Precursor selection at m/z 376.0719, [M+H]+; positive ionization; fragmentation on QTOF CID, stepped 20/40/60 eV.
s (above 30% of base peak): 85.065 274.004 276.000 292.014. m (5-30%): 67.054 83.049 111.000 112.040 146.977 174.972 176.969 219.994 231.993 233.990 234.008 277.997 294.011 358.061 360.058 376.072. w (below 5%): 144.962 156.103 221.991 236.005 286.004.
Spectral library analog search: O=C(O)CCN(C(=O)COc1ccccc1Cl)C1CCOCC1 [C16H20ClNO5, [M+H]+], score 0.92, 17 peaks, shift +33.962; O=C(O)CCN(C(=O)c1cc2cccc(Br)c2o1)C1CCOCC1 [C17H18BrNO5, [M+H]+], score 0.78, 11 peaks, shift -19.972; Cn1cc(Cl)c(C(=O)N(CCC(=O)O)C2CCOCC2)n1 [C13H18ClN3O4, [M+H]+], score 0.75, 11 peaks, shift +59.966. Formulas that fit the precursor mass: C16H19Cl2NO5 (+1.6 ppm), C21H6FN7 (-6.0 ppm), C21H8F3N3O (+7.1 ppm); 150 CHNOPSFCl formulas within 10 ppm. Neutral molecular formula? C16H19Cl2NO5. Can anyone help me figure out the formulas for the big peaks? 292.014 C11H12Cl2NO4+; 274.004 C11H10Cl2NO3+; 231.993 C9H8Cl2NO2+; 174.972 C7H5Cl2O+; 85.065 C5H9O+. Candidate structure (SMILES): O=C(O)CCN(C(=O)COc1cc(Cl)ccc1Cl)C1CCOCC1.
